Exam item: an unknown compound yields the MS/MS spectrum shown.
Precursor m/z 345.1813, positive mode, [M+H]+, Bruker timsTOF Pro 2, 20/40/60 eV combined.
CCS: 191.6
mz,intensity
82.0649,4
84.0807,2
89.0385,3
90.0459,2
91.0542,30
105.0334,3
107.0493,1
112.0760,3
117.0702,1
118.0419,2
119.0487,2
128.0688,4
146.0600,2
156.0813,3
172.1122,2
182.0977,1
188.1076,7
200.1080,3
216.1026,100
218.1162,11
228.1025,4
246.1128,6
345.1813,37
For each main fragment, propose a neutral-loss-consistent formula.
246.1128 C14H16NO3+, 218.1162 C13H16NO2+, 216.1026 C13H14NO2+, 188.1076 C12H14NO+, 91.0542 C7H7+
What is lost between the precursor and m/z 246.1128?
C5H9NO
What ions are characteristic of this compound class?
105.0334 = benzoyl; 91.0542 = benzyl/tropylium
So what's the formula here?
C19H24N2O4
What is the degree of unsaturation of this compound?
9
Any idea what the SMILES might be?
O=C(O)C1CCN(C(=O)c2ccc(CN3CCCCC3=O)cc2)CC1
